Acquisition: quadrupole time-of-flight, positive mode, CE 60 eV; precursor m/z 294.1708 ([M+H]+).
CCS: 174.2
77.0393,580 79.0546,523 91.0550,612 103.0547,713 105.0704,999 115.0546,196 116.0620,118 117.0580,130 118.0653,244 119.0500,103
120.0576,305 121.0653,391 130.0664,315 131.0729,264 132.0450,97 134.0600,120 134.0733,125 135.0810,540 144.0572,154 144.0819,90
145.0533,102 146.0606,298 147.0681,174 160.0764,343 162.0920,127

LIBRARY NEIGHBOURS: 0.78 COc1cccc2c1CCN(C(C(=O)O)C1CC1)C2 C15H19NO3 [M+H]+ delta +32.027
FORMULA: C16H23NO4
FRAGMENTS: 135.0810 C9H11O+, 105.0704 C8H9+, 103.0547 C8H7+, 91.0550 C7H7+, 77.0393 C6H5+
RDBE: 6
SMILES: COc1cccc(C2CN(CC3(CO)COC3)CCO2)c1
NAME: (3-{[2-(3-methoxyphenyl)morpholin-4-yl]methyl}oxetan-3-yl)methanol
